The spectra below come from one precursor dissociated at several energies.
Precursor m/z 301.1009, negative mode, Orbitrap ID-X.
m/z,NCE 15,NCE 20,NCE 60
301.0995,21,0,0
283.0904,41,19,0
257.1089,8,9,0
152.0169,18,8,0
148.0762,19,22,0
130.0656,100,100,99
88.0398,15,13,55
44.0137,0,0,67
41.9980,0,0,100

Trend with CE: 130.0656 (C9H8N-) dominant early, 41.9980 (CNO-) dominant late.
What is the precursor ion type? [M-H]-. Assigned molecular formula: C16H18N2O2S. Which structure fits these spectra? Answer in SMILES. Cc1ccc(CNC(=O)NC2c3ccccc3CC2O)s1.
